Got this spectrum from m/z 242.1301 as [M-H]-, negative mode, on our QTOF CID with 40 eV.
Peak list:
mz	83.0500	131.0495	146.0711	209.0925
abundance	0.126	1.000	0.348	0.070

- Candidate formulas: C6H19ClFN7 (-0.3 ppm), C14H17N3O (+0.9 ppm), C12H22NO2P (-5.9 ppm), C7H14FN9 (+7.2 ppm); 8 CHNOPSFCl formulas within 10 ppm
- Elemental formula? C14H17N3O
- Molecular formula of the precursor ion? C14H16N3O-
- Major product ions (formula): 146.0711 C8H8N3-; 83.0500 C5H7O-
- What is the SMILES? OC1(C2CC2)CCN(c2nc3ccccc3[nH]2)C1
